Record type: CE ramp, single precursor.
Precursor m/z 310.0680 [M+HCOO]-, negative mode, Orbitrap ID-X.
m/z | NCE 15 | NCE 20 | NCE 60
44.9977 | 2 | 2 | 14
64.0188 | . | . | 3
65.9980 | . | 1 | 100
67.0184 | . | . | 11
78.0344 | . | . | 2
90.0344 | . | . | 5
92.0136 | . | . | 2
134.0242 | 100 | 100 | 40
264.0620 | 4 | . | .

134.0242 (C7H4NO2-) dominates at low energy and 65.9980 (C3NO-) at high energy.
Question: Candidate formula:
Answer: C11H11N3O5
Question: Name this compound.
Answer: 3-{[5-(furan-2-yl)-1,2-oxazol-3-yl]formamido}-2-hydroxypropanamide
Question: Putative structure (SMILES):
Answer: NC(=O)C(O)CNC(=O)c1cc(-c2ccco2)on1
